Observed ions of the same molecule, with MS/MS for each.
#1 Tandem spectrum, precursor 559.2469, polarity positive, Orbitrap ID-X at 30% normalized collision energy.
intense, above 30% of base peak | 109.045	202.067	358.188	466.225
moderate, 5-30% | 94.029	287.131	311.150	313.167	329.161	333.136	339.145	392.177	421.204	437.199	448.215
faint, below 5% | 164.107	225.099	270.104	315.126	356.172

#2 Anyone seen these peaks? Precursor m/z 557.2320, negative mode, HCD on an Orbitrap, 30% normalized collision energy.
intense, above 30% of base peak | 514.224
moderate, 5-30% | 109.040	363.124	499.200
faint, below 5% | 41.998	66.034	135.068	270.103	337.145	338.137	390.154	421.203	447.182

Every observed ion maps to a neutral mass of 558.2396 from 559.2469 as [M+H]+, 558.2393 from 557.2320 as [M-H]-.
1. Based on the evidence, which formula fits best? C30H31FN6O4
2. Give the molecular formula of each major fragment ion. from the [M+H]+ precursor, 466.225 C25H29FN5O3+; 437.199 C24H26FN4O3+; 358.188 C18H24N5O3+; 109.045 C7H6F+; 94.029 C5H4NO+
3. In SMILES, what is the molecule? COc1c(C)cc(NC(=O)c2nn(Cc3ccc(F)cc3)c3c2CN(C(=O)c2ccc[nH]2)CC3(C)C(N)=O)cc1C
